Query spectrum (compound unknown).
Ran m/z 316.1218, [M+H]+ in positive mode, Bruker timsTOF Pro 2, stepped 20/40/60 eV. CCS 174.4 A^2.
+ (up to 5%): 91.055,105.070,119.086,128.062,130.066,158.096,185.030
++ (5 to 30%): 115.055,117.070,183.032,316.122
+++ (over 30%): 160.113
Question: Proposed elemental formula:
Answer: C17H18ClN3O
Question: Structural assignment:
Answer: CC(C(=O)Nc1ccc(Cl)cn1)N1CCc2ccccc2C1
Question: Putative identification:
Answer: N-(5-chloropyridin-2-yl)-2-(1,2,3,4-tetrahydroisoquinolin-2-yl)propanamide
